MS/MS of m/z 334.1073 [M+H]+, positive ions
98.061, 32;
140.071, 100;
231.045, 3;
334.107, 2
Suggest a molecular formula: C15H16ClN5O2
Product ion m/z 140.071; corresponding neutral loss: C8H7ClN4
What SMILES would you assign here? O=C(CCN1CCCC1=O)Nc1cc(Cl)ccc1-n1cncn1
Instrument: Bruker timsTOF Pro 2
CE: 20 eV
CCS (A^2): 173.1
